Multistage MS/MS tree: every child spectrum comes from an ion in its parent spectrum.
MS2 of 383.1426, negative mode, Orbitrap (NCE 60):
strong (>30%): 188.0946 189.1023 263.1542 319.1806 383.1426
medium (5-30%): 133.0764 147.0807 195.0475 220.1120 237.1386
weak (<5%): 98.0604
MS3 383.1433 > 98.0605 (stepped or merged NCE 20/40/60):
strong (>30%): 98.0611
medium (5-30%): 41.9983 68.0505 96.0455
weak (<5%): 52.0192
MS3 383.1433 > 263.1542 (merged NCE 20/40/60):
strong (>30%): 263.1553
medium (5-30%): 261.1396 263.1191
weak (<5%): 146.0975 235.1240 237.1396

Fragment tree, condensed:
C21H23N2O3S- -(C16H15NO2S)-> C5H8NO-
1. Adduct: [M-H]-
2. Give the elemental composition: C21H24N2O3S
3. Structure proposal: c1cc(NS(=O)(=O)c2ccc3c(c2)CCCC3)cc(N2CCCCC2=O)c1
